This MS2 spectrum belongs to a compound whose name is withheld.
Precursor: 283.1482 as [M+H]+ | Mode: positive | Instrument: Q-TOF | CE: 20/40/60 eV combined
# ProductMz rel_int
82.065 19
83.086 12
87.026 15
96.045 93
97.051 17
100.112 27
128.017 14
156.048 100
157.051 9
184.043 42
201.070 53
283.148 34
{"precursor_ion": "C14H23N2O2S+", "formula": "C14H22N2O2S", "rdbe": "5", "smiles": "Cc1cc(CSC(C)C(=O)NC2CCCCC2)on1", "name": "N-cyclohexyl-2-{[(3-methyl-1,2-oxazol-5-yl)methyl]sulfanyl}propanamide"}
